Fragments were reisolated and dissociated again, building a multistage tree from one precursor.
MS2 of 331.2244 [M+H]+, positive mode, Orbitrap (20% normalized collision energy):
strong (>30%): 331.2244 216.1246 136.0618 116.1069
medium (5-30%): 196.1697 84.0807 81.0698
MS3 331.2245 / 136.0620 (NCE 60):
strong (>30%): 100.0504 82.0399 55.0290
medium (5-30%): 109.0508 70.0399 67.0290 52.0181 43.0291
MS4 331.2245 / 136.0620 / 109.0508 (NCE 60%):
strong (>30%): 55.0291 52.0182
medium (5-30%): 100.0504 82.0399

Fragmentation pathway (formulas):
C17H27N6O+, minus C12H21NO gives C5H6N5+, minus CHN gives C4H5N4+
Question: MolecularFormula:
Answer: C17H26N6O
Question: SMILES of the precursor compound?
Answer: COC1CCN(C2(CNc3cncc4ncnn34)CCCC2)CC1
